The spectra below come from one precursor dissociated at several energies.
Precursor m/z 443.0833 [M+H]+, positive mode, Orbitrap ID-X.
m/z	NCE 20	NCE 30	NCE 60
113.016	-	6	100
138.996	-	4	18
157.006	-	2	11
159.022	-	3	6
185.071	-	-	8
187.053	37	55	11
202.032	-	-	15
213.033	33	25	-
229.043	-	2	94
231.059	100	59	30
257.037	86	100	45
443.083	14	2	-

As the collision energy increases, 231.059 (C12H11N2OS+) gives way to 113.016 (C4H5N2S+) as the dominant ion.
Question: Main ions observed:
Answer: 231.059 C12H11N2OS+, 229.043 C12H9N2OS+, 213.033 C8H9N2O3S+, 187.053 C7H11N2O2S+, 157.006 C5H5N2O2S+, 138.996 C5H3N2OS+, 113.016 C4H5N2S+
Question: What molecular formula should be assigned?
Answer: C20H18N4O4S2
Question: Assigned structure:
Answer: CCOC(=O)Cc1csc(NC(=O)c2sc3nc4ccc(OC)cc4cc3c2N)n1
